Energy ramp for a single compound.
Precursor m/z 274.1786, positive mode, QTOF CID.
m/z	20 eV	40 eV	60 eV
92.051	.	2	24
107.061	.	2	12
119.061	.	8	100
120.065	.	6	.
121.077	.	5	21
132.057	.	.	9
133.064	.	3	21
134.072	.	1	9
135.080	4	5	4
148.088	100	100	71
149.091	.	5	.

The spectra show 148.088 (C8H10N3+) as the strongest signal at low energy, with 119.061 (C7H7N2+) taking its place at high energy.
1. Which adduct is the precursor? [M+H]+
2. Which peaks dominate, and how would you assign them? 148.088 C8H10N3+; 133.064 C7H7N3+; 121.077 C7H9N2+; 119.061 C7H7N2+; 107.061 C6H7N2+; 92.051 C6H6N+
3. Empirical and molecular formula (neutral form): C13H19N7
4. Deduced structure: C1CN(Cc2nnnn2CCCC)Cc2ncncc21
